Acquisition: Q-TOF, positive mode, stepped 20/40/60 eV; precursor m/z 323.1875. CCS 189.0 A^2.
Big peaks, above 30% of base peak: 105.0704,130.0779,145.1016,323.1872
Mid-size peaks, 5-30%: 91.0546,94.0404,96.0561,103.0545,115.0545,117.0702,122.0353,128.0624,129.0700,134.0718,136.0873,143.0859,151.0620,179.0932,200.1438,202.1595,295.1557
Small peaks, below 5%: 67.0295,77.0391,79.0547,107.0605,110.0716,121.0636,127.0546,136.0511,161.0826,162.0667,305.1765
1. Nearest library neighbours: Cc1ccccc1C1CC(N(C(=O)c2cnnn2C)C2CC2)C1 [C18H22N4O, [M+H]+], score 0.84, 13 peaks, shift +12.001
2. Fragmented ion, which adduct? [M+H]+
3. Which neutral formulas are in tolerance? C19H22N4O (+2.7 ppm), C15H30O5S (-3.6 ppm), C19H30S2 (+4.1 ppm), C15H28ClFN2O2 (-6.6 ppm), C16H32ClO2P (-8.1 ppm); 24 CHNOPSFCl formulas within 10 ppm
4. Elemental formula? C19H22N4O
5. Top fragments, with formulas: 145.1016 C11H13+, 130.0779 C10H10+, 129.0700 C10H9+, 117.0702 C9H9+, 115.0545 C9H7+, 105.0704 C8H9+, 94.0404 C4H4N3+, 91.0546 C7H7+
6. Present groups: amide, benzene ring
7. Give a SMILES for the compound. Cc1ccccc1C1CC(N(C(=O)c2nccnc2N)C2CC2)C1
